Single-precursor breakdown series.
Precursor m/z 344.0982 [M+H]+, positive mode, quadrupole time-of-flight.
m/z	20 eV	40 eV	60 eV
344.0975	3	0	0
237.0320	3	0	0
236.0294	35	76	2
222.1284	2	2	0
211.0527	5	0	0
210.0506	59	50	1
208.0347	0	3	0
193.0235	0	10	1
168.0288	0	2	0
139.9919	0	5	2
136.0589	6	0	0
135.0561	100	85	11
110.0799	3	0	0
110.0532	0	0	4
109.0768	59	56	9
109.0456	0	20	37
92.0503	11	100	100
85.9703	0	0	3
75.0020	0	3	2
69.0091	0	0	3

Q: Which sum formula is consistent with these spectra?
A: C16H14FN5OS
Q: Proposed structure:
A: N(C(=O)NCc1ccccn1)c1nnc(Cc2cccc(F)c2)s1
